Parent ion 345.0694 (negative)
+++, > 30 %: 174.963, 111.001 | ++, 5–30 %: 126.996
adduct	[M-H]-
formula	C14H19ClN2O4S
precursor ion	C14H18ClN2O4S-
fragments	174.963 C6H4ClO2S-; 111.001 C6H4Cl-
rdbe	6
smiles	CC1(NC(=O)C(CO)NS(=O)(=O)c2ccc(Cl)cc2)CCC1
instrument	Bruker timsTOF Pro 2
collision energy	40 eV
ccs	176.6
